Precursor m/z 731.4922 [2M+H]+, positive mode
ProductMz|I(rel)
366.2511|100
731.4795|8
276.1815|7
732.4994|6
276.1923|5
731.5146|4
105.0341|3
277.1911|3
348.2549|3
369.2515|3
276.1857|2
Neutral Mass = 365.2427
Formula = C18H31N5O3
Smiles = CCC(C)(O)CN1CC2(C1)CN(C(=O)CCc1nnc[nH]1)CC(C)(C)O2
Instrument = Bruker timsTOF Pro 2
Collision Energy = 40 eV
